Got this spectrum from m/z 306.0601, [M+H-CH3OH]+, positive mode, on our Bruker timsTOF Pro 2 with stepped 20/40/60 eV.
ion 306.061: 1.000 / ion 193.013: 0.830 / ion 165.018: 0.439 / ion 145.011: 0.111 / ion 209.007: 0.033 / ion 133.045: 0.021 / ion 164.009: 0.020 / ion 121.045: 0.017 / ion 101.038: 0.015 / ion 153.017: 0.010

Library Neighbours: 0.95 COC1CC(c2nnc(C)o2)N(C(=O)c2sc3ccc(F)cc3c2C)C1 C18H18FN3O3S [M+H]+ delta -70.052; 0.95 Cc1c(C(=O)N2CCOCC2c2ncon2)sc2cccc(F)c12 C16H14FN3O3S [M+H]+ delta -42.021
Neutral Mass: 337.0784
Formula: C16H16FNO4S
Smiles: COCc1c(C(=O)N2CCCC2C(=O)O)sc2cccc(F)c12
